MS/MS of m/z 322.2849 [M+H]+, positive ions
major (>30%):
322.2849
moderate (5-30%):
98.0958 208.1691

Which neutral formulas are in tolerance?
C19H35N3O (-1.2 ppm), C12H32FN9 (+3.6 ppm), C16H36FN3O2 (-4.8 ppm)
Which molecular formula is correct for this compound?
C19H35N3O
Identify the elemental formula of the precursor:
C19H36N3O+
Can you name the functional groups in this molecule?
amide, tertiary amine, piperidine, piperazine
Putative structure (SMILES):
CC1CN(C)CCN1CC1CCN(C(=O)CC2CCCC2)CC1
MS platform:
Orbitrap ID-X
Which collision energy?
NCE 20%
